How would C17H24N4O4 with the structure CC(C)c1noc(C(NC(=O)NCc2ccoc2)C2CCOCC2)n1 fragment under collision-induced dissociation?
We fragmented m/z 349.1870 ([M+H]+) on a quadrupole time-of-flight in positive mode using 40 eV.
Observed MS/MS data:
# above 30% of base peak
97.065 114.092
# 5-30%
79.055 81.034 113.071
# below 5%
67.055 96.081
